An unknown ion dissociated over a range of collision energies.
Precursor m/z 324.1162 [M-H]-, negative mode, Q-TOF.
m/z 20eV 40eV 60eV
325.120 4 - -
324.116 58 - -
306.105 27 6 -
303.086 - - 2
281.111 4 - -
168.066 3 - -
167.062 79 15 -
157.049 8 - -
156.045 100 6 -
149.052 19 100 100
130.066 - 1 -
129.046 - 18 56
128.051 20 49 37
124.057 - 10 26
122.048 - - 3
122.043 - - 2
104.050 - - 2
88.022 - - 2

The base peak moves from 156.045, C10H6NO-, at the lowest energy to 149.052, C8H6FN2-, at the highest.
{"fragments": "306.105 C18H13FN3O-; 167.062 C8H8FN2O-; 156.045 C10H6NO-; 149.052 C8H6FN2-; 129.046 C8H5N2-; 128.051 C9H6N-; 124.057 C7H7FN-", "formula": "C18H16FN3O2", "smiles": "Cc1c(F)cc(C(N)=O)cc1NC(=O)Cc1c[nH]c2ccccc12"}
